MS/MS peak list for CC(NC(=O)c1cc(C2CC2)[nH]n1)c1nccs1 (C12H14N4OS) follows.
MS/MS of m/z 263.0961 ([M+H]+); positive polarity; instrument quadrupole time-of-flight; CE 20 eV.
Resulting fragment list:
mz,intensity
112.0222,100
135.0561,38
152.0827,23
178.0980,3
246.0702,2
263.0970,17
